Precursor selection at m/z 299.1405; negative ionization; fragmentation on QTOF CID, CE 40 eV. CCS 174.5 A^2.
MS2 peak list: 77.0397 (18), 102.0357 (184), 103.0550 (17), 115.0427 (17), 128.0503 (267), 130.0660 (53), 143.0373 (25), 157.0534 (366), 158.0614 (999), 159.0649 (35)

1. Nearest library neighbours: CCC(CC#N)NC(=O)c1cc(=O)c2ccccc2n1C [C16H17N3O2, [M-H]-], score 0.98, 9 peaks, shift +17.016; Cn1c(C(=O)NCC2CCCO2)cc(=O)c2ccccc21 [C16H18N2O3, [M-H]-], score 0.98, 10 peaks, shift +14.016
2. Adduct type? [M-H]-
3. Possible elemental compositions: C17H20N2O3 (+1.3 ppm), C14H21FN2O4 (-2.5 ppm), C11H21N6O2P (+4.7 ppm), C15H19F3N2O (+9.4 ppm), C14H24N2O3S (-10.0 ppm); 33 CHNOPSFCl formulas within 10 ppm
4. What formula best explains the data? C17H20N2O3
5. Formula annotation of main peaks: 158.0614 C10H8NO-, 157.0534 C10H7NO-, 130.0660 C9H8N-, 128.0503 C9H6N-
6. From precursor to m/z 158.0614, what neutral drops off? C7H11NO2
7. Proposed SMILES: Cn1c(C(=O)NCC2(O)CCCC2)cc(=O)c2ccccc21
8. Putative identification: N-[(1-hydroxycyclopentyl)methyl]-1-methyl-4-oxo-1,4-dihydroquinoline-2-carboxamide
